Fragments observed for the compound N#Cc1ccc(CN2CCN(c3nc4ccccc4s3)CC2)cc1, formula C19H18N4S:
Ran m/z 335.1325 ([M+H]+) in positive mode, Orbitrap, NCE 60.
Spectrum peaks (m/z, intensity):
mz,intensity,formula
68.0491,9,C4H6N+
69.0569,3,C4H7N+
109.0103,4,
116.0490,55,C8H6N+
136.0211,24,C7H6NS+
150.0241,25,C7H6N2S+
150.0370,9,
151.0320,100,C7H7N2S+
163.0319,28,C8H7N2S+
164.0398,9,C8H8N2S+
175.0321,4,C9H7N2S+
177.0477,41,C9H9N2S+
184.0866,4,C11H10N3+
199.0975,3,
203.0633,4,C11H11N2S+
